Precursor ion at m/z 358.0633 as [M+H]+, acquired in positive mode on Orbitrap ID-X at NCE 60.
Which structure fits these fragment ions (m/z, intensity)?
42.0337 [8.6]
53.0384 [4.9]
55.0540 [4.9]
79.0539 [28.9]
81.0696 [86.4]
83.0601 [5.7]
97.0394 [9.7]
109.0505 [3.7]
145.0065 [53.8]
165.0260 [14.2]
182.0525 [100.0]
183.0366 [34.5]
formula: C14H16ClN3O4S
smiles: Cn1cc(S(=O)(=O)NCC(Cc2cccc(Cl)c2)C(=O)O)cn1
